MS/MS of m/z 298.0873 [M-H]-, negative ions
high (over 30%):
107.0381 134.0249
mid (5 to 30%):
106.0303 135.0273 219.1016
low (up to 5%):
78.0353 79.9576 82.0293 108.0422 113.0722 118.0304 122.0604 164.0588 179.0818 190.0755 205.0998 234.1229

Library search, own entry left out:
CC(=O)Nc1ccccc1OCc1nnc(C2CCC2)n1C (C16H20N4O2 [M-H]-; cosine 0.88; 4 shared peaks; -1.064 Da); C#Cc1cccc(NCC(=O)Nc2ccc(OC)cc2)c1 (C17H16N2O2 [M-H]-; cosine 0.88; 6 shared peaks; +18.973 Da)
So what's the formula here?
C12H17N3O4S
Rings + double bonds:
6
Groups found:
amide, methoxy, sulfonamide, benzene ring
2D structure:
C1CCNS(=O)(=O)N1CC(=O)Nc1ccc(OC)cc1
Any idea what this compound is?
2-(1,1-dioxo-1lambda6,2,6-thiadiazinan-2-yl)-N-(4-methoxyphenyl)acetamide
MS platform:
Bruker timsTOF Pro 2
Which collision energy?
40 eV
CCS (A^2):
168.6
